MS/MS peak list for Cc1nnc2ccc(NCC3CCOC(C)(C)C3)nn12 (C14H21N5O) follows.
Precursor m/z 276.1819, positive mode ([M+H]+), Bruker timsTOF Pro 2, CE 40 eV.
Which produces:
30-100%: 276.1824 [C14H22N5O+] 150.0781 [C6H8N5+] 135.0674 [C6H7N4+]
5-30%: 162.0782 [C7H8N5+] 149.0704 190.1097 [C9H12N5+] 163.0858 176.0939 [C8H10N5+]
0-5%: 220.1202 [C10H14N5O+] 134.0598 121.0640
CCS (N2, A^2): 173.0
